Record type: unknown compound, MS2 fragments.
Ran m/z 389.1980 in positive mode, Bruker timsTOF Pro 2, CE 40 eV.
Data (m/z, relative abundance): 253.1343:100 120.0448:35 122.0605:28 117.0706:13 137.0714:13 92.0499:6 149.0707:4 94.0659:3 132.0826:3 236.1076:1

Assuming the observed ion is [M+H]+, M is 389.1980 - 1.0073 = 388.1907 Da.
Searched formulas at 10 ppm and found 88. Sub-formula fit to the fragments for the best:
C16H24N10S +0.3 ppm, 100%
C17H30Cl2N6 -0.5 ppm, 100%
C23H24N4O2 +2.1 ppm, 100%
C18H25ClN8 +4.3 ppm, 100%
Equal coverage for C23H24N4O2 and C16H24N10S in the MS/MS; the formula we report is C23H24N4O2 (+2.1 ppm, RDBE 14).
Fragment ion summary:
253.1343 C16H17N2O+, loss of C7H8N2O
149.0707 C8H9N2O+, loss of C15H16N2O
137.0714 C7H9N2O+, loss of C16H16N2O
132.0826 C9H10N+, loss of C14H15N3O2
122.0605 C7H8NO+, loss of C16H17N3O
120.0448 C7H6NO+, loss of C16H19N3O
117.0706 C9H9+, loss of C14H16N4O2
94.0659 C6H8N+, loss of C17H17N3O2
92.0499 C6H6N+, loss of C17H19N3O2
Each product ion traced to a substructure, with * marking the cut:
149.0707 *CNC(=O)c1ccc(C)nc1
117.0706 *Cc1ccc(C(*)C)cc1
Candidate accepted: Cc1ccc(C(=O)NCc2ccc(C(C)NC(=O)c3ccc(C)nc3)cc2)cn1, C23H24N4O2.
